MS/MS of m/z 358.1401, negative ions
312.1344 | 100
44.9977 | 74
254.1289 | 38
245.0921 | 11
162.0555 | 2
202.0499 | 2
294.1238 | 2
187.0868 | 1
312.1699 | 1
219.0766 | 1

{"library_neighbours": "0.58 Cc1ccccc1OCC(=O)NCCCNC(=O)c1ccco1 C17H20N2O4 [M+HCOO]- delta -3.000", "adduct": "[M+HCOO]-", "formula": "C17H19N3O3", "smiles": "O=C(COc1ccc2c(c1)NC(=O)CC2)NCCn1cccc1", "instrument": "Orbitrap ID-X", "collision_energy": "NCE 20%"}
